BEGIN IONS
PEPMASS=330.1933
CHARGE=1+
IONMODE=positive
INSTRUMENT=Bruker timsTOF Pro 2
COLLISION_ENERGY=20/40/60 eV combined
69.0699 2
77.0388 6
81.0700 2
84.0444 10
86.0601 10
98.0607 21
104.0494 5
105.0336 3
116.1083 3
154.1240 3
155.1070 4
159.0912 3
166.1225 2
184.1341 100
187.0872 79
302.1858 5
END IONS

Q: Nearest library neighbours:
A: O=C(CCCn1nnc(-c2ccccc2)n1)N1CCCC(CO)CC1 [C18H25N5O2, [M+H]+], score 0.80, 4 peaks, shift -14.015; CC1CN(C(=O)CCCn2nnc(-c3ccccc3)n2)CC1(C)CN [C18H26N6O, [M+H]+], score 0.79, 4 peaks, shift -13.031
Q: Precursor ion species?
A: [M+H]+
Q: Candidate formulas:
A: C9H25ClFN9O (+1.7 ppm), C17H23N5O2 (+2.6 ppm), C14H29F2NO3S (+7.3 ppm), C14H27N5O2S (-7.7 ppm), C14H24F5N3 (-9.2 ppm); 26 CHNOPSFCl formulas within 10 ppm
Q: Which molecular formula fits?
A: C17H23N5O2
Q: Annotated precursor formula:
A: C17H24N5O2+
Q: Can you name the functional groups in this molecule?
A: amide; alcohol; benzene ring
Q: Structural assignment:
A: CC(C)(O)C1CN(C(=O)CCCn2nnc(-c3ccccc3)n2)C1
